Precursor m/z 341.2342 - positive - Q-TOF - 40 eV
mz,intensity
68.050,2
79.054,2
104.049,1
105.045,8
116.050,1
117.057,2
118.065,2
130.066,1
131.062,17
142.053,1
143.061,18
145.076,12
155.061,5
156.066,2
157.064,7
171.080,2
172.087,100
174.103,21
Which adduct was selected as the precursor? [M+H]+
Formulas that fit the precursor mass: C20H28N4O (+1.8 ppm), C20H36S2 (+3.2 ppm), C19H33ClN2O (-3.6 ppm), C19H32O5 (+5.7 ppm); 21 CHNOPSFCl formulas within 10 ppm
What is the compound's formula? C20H28N4O
Identify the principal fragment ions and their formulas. 174.103 C10H12N3+; 172.087 C10H10N3+; 143.061 C9H7N2+
Which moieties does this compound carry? secondary amine, pyridine, pyrazole
Suggested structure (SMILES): CCOC1CC(NCc2cn(C)nc2-c2cccnc2)C12CCCC2
